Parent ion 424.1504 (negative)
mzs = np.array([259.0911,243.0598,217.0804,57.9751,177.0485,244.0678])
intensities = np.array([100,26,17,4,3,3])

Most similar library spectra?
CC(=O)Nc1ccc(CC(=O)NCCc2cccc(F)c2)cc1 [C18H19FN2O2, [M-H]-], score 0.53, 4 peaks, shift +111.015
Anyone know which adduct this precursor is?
[M-H]-
What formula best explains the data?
C23H24FN3O2S
Major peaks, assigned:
259.0911 C14H15N2OS-; 243.0598 C13H11N2OS-; 217.0804 C12H13N2S-
Suggested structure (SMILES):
CCc1c(C#N)c(SCCC(=O)Nc2ccc(F)cc2)nc2c1C(=O)CC(C)(C)C2
Which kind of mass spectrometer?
Orbitrap ID-X
Collision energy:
NCE 60
